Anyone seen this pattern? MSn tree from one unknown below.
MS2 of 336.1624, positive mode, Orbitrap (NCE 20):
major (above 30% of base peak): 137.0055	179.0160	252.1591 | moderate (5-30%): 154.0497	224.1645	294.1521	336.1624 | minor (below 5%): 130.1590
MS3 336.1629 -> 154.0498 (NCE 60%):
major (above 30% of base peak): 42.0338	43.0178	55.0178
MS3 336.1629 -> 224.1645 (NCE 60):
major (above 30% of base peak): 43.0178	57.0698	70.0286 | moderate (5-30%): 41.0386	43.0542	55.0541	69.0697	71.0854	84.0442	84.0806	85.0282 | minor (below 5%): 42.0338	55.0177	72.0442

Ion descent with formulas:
C18H26NO3S+ -(C11H18S)-> C7H8NO3+
C18H26NO3S+ -(C5H4OS)-> C13H22NO2+
ADDUCT	[M+H]+
FORMULA	C18H25NO3S
NAME	4-acetyl-1-(2-ethylhexyl)-3-hydroxy-5-(2-thienyl)-1,5-dihydro-2H-pyrrol-2-one
SMILES	CCCCC(CC)CN1C(=O)C(O)=C(C(C)=O)C1c1cccs1
